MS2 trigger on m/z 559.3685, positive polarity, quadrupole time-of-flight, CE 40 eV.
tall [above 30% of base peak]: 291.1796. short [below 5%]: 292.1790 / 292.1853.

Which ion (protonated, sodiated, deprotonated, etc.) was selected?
[2M+Na]+
Candidate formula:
C13H24N4O2
MS2 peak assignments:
291.1796 C13H24N4NaO2+
